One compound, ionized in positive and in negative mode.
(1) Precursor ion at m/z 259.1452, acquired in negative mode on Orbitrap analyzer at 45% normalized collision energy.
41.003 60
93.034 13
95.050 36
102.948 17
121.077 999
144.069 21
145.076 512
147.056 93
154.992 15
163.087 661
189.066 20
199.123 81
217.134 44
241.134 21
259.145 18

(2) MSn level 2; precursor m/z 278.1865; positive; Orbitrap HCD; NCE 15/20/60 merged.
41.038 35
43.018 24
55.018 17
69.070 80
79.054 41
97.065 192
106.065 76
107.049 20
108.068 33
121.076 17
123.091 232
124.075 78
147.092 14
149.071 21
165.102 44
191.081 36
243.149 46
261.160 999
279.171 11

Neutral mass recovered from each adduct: 260.1525 from 259.1452 as [M-H]-, 260.1527 from 278.1865 as [M+NH4]+.
Q: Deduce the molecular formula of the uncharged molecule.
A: C15H20N2O2
Q: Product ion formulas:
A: from the [M+NH4]+ precursor, 261.160 C15H21N2O2+, 123.091 C7H11N2+, 106.065 C7H8N+, 97.065 C6H9O+, 69.070 C5H9+
Q: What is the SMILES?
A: CC(=O)Nc1cccc(NC(=O)C2CC2(C)C)c1C
